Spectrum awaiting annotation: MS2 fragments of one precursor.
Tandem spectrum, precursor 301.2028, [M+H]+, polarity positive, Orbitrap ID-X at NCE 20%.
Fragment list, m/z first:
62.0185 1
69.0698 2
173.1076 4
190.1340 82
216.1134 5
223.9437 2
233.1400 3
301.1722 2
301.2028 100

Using [M+H]+, the arithmetic 301.2028 - 1.0073 gives 300.1955 Da for M.
Got 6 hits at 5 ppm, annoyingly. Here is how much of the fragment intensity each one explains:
C9H26ClFN8 +0.7 ppm, 5%
C17H24N4O +1.7 ppm, 97%
C17H32S2 +3.3 ppm, 6%
m/z 190.1340 cannot arise from C17H32S2, but from C17H24N4O it is readily C11H16N3+.
Formula C17H24N4O matches the most product ion signal (+1.7 ppm, 8 rings plus double bonds).
The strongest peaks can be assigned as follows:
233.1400 C12H17N4O+, loss of C5H8
216.1134 C12H14N3O+, loss of C5H11N
190.1340 C11H16N3+, loss of C6H9NO
173.1076 C11H13N2+, loss of C6H12N2O
Substructures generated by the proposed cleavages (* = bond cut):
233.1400 *NC(=O)N1Cc2cccnc2N2CCCC2C1
216.1134 *C(=O)N1Cc2cccnc2N2CCCC2C1
190.1340 *N1Cc2cccnc2N2CCCC2C1
173.1076 *Cc1cccnc1N1CCCC1C*
Output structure CC(NC(=O)N1Cc2cccnc2N2CCCC2C1)C1CC1, formula C17H24N4O.
